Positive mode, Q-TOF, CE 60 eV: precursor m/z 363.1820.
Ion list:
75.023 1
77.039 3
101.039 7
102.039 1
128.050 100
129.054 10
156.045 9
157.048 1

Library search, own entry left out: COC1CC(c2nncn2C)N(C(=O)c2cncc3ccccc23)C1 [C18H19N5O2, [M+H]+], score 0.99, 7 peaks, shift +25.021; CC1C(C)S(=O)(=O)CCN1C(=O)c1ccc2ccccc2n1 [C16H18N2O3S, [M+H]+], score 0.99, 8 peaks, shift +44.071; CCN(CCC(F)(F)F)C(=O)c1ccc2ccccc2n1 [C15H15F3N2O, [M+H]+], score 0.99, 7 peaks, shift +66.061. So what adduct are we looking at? [M+H]+. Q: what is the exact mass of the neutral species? 362.1743. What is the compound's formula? C21H22N4O2. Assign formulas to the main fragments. 156.045 C10H6NO+, 128.050 C9H6N+, 77.039 C6H5+. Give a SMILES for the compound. CC(C)c1nnc(C23CCC2CCN3C(=O)c2cncc3ccccc23)o1.
